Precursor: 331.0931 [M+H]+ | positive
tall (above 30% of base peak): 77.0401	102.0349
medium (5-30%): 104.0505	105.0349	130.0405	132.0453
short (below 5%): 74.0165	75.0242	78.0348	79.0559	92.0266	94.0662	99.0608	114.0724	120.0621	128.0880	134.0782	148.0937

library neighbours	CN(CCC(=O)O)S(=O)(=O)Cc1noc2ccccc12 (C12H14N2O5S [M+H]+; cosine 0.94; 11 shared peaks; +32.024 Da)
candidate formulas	C14H16F2N2O3S (+2.6 ppm), C15H19ClO6 (-3.6 ppm), C9H19N2O9P (+9.1 ppm); 83 CHNOPSFCl formulas within 10 ppm
formula	C14H16F2N2O3S
smiles	CC1CN(S(=O)(=O)Cc2noc3ccccc23)CCC1(F)F
instrument	Bruker timsTOF Pro 2
collision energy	60 eV
ccs	171.1
